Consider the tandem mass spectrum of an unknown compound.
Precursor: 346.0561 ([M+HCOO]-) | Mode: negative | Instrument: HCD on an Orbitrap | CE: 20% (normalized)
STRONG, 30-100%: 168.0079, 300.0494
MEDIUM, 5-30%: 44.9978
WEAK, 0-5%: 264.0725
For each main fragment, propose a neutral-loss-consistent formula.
300.0494 C10H11ClN5O4-; 168.0079 C5H3ClN5-
Formula:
C10H12ClN5O4
Rings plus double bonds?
7
SMILES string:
Nc1nc(Cl)nc2c1ncn2C1OC(CO)C(O)C1O
What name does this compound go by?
2-Chloroadenosine
